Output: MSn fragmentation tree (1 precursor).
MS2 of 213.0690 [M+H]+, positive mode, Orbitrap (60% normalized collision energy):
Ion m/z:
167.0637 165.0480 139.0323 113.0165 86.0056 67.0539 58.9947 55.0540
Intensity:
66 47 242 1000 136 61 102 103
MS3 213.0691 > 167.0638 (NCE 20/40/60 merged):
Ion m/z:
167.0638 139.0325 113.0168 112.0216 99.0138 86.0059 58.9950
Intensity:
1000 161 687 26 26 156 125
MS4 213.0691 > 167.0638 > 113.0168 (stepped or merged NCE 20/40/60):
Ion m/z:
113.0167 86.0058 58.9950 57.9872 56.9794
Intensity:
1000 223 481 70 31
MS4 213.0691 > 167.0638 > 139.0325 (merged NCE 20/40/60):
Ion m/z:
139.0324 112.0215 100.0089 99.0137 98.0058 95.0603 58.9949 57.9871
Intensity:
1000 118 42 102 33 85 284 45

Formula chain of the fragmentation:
C9H13N2O2S+ -(CH2O2)-> C8H11N2S+ -(C4H6)-> C4H5N2S+
C9H13N2O2S+ -(CH2O2)-> C8H11N2S+ -(C2H4)-> C6H7N2S+
Question: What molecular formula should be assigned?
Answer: C9H12N2O2S
Question: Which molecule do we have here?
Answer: 1-(1,3-thiazol-2-yl)piperidine-4-carboxylic Acid
Question: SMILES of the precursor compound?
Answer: O=C(O)C1CCN(c2nccs2)CC1
